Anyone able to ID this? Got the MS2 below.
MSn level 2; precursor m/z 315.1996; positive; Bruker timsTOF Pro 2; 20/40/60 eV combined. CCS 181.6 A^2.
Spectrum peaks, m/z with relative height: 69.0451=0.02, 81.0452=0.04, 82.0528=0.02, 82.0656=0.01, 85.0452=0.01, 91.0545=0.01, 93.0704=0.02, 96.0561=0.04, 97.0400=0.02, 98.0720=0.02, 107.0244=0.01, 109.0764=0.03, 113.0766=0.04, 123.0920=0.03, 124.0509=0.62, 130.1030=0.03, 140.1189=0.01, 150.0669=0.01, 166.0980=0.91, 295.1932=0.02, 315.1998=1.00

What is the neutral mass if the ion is [M+H]+? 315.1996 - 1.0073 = 314.1923 Da.
Tolerance 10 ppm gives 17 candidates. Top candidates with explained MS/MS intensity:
C10H22N10O2 -1.3 ppm, 93%
C15H24F2N4O +1.6 ppm, 99%
C18H23FN4 +5.2 ppm, 18%
C14H26N4O4 -9.8 ppm, 92%
The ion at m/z 113.0766 discriminates the candidates: C15H24F2N4O gives C7H10F+, while C10H22N10O2 offers no subformula.
Fragment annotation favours C15H24F2N4O, with a +1.6 ppm error and RDBE of 5.
How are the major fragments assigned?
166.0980 C8H12N3O+, loss of C7H13F2N
130.1030 C7H13FN+, loss of C8H12FN3O
124.0509 C5H6N3O+, loss of C10H19F2N
123.0920 C7H11N2+, loss of C8H14F2N2O
113.0766 C7H10F+, loss of C8H15FN4O
96.0561 C4H6N3+, loss of C11H19F2NO
81.0452 C4H5N2+, loss of C11H20F2N2O
Match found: C15H24F2N4O / CC(C)c1nn(C)cc1NC(=O)NCCC1CCC(F)(F)C1
